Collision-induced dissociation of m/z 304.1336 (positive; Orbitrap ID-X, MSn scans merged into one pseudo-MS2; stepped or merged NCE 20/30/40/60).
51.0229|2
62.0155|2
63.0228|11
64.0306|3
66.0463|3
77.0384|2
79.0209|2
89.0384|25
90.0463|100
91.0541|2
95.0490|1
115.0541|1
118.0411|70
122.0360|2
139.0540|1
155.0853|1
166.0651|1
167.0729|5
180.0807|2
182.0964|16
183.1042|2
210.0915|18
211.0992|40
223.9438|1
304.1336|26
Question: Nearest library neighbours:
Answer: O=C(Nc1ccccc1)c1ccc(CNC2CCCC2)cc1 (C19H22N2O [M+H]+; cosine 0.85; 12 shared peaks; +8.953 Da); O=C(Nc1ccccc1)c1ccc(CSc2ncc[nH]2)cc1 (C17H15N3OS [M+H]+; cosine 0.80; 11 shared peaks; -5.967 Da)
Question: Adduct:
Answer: [M+H]+
Question: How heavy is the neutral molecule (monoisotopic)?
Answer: 303.1259
Question: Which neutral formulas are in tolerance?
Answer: C11H19FN5O2P (+0.9 ppm), C20H17NO2 (+1.3 ppm), C17H18FNO3 (-2.5 ppm), C10H23F2N3OS2 (+4.2 ppm); 18 CHNOPSFCl formulas within 5 ppm
Question: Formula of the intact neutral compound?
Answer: C20H17NO2
Question: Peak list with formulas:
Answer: 211.0992 C14H13NO+, 118.0411 C8H6O+, 90.0463 C7H6+
Question: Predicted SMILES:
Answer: O=C(Nc1ccccc1)c1ccc(COc2ccccc2)cc1
